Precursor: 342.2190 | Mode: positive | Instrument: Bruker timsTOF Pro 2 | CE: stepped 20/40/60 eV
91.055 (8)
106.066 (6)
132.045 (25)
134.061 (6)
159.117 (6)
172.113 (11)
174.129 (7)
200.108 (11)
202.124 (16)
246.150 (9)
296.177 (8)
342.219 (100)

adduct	[M+H]+
neutral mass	341.2103
formula	C20H27N3O2
fragments	202.124 C13H16NO+, 200.108 C13H14NO+, 132.045 C8H6NO+
smiles	CCOC1(C(=O)Nc2cccc(Cn3nc(C)cc3C)c2)CCCC1
